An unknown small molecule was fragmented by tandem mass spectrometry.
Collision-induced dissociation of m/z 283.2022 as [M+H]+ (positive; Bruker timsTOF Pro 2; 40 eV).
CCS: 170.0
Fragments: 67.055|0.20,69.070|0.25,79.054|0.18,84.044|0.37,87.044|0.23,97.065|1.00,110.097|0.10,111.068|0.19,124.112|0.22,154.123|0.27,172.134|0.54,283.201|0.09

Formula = C15H26N2O3
Rdbe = 4
Smiles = CC1CN(C(=O)NC(C)C2CC2)CC2(CCOCC2)O1
